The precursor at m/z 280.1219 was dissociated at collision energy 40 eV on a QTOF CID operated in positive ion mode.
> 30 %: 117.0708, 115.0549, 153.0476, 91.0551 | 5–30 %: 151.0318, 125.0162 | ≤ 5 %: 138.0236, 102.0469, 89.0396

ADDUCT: [M+H]+
FORMULA: C14H18ClN3O
SMILES: CCCc1nnc(NCc2c(Cl)cccc2CC)o1
NAME: N-[(2-chloro-6-ethylphenyl)methyl]-5-propyl-1,3,4-oxadiazol-2-amine
